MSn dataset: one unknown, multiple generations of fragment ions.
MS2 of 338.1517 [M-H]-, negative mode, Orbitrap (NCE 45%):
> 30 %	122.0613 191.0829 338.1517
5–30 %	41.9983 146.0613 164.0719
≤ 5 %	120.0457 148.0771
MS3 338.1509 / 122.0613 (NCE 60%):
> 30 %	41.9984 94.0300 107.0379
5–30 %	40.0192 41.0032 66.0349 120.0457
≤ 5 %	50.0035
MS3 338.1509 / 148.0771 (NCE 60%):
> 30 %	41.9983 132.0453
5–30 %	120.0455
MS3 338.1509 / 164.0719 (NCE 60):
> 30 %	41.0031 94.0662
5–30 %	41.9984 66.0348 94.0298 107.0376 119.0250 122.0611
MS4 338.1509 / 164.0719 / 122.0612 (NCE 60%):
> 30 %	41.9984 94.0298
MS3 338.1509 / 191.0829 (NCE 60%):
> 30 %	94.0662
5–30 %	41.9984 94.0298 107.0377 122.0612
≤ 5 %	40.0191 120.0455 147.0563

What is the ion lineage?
C19H20N3O3-, minus C12H12N2O2 gives C7H8NO-
C19H20N3O3-, minus C10H10N2O2 gives C9H10NO-
C19H20N3O3-, minus C10H10N2O gives C9H10NO2-, minus C2H2O gives C7H8NO-
C19H20N3O3-, minus C9H9NO gives C10H11N2O2-
FORMULA	C19H21N3O3
SMILES	CCc1cc(C(=O)N2CCN(C(=O)c3ccccc3)CC2)cc(=O)[nH]1
NAME	4-(4-benzoylpiperazine-1-carbonyl)-6-ethyl-1,2-dihydropyridin-2-one
